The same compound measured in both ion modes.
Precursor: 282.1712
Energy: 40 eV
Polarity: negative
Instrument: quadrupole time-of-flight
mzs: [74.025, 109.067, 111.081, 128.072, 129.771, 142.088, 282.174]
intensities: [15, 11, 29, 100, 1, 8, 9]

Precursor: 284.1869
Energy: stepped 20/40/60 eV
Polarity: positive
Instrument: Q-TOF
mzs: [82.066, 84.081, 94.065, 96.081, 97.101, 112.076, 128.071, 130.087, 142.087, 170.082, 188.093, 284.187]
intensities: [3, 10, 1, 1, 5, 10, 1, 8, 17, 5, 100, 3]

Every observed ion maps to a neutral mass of 283.1785 from 282.1712 as [M-H]-; 283.1796 from 284.1869 as [M+H]+.
FORMULA: C15H25NO4
FRAGMENTS: from the [M-H]- precursor, 142.088 C7H12NO2-, 128.072 C6H10NO2-, 111.081 C7H11O-, 109.067 C7H9O-, 74.025 C2H4NO2-
SMILES: C1(C)CCCC(OCC(=O)N2CCC(C(=O)O)CC2)C1
